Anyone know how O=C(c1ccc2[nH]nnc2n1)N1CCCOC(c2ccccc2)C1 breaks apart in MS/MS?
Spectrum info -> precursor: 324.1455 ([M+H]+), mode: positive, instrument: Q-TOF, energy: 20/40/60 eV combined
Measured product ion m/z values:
105.070 23 C8H9+
119.033 100
132.081 17 C9H10N+
147.031 26 C6H3N4O+
176.057 36 C7H6N5O+
178.124 27 C11H16NO+
204.089 91 C9H10N5O+
324.146 57 C17H18N5O2+
